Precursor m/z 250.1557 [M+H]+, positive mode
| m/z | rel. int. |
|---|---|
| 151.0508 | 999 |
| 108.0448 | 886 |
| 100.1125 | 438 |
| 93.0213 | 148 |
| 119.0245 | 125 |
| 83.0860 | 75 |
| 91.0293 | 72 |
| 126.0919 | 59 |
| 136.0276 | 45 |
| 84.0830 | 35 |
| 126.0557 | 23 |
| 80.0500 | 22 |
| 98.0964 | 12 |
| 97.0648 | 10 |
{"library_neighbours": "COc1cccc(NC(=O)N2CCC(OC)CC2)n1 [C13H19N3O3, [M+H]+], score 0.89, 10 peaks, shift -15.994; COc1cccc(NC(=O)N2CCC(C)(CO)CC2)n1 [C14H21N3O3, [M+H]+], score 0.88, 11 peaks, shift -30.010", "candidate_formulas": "C10H20FN3O3 (-1.8 ppm), C13H19N3O2 (+2.8 ppm), C11H24NO3P (-3.8 ppm), C12H24ClNO2 (-4.5 ppm), C8H20ClN7 (+6.2 ppm)", "formula": "C13H19N3O2", "fragments": "151.0508 C7H7N2O2+, 108.0448 C6H6NO+, 100.1125 C6H14N+", "diagnostic_ions": "84.0830 = tetrahydropyridinium (piperidine type)", "smiles": "COc1cccc(NC(=O)N2CCC(C)CC2)n1", "instrument": "Bruker timsTOF Pro 2", "collision_energy": "40 eV", "ccs": "158.3"}
